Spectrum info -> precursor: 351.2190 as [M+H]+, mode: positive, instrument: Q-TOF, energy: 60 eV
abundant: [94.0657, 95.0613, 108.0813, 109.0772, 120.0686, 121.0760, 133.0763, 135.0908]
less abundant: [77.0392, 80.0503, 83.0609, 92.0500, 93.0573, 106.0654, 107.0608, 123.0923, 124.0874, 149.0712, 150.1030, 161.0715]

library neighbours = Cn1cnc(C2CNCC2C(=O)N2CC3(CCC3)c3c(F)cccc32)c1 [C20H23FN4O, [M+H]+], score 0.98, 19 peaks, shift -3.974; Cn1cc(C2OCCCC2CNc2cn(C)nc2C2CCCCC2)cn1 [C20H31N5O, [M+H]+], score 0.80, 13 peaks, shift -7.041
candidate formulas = C11H27FN10S (-2.2 ppm), C21H26N4O (+3.0 ppm), C15H31FN4O2S (-9.9 ppm); 27 CHNOPSFCl formulas within 10 ppm
formula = C21H26N4O
fragments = 135.0908 C8H11N2+, 120.0686 C7H8N2+, 94.0657 C6H8N+
smiles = Cn1cnc(C2CNCC2C(=O)N2CC3(CCCC3)c3ccccc32)c1
